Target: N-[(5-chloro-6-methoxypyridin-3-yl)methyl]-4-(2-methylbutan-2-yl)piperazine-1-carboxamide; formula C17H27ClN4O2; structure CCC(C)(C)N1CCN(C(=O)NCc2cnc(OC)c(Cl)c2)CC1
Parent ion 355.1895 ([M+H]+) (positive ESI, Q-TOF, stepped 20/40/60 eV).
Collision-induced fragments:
  87.0920: 100%
  156.0218: 6%
  157.1709: 63%
  355.1897: 6%
